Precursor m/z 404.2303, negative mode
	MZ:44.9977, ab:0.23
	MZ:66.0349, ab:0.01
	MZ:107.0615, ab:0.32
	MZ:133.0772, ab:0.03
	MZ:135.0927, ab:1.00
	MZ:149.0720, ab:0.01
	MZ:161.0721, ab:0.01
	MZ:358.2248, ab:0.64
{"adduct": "[M+HCOO]-", "neutral_mass": "359.2321", "candidate_formulas": "C19H29N5O2 (-0.1 ppm), C10H31FN9O2P (-0.4 ppm), C19H37NOS2 (+1.2 ppm), C14H30ClN9 (+2.3 ppm), C16H30FN5O3 (-3.3 ppm); 11 CHNOPSFCl formulas within 5 ppm", "formula": "C19H29N5O2", "smiles": "O=C(Cc1n[nH]c2c1CCCC2)NC1CCCN(C(=O)N2CCCC2)C1", "instrument": "Orbitrap ID-X, MSn scans merged into one pseudo-MS2", "collision_energy": "NCE 15/20/40/60 merged"}
